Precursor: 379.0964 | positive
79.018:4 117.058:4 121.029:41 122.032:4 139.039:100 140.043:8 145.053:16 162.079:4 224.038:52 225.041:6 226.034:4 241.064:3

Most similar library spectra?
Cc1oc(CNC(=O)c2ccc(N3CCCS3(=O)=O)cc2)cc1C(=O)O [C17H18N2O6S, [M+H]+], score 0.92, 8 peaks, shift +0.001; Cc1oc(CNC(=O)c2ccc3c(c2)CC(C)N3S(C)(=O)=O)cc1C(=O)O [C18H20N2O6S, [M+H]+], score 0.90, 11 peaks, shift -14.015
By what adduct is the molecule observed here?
[M+H]+
Proposed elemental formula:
C17H18N2O6S
Formula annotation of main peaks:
224.038 C10H10NO3S+; 139.039 C7H7O3+; 121.029 C7H5O2+
Which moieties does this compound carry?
carboxylic acid, amide, aniline nitrogen, sulfonamide, benzene ring, furan
Best-matching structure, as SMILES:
Cc1oc(CNC(=O)c2ccc3c(c2)CCN3S(C)(=O)=O)cc1C(=O)O
Which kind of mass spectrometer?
Bruker timsTOF Pro 2
Energy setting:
40 eV
CCS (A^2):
196.9
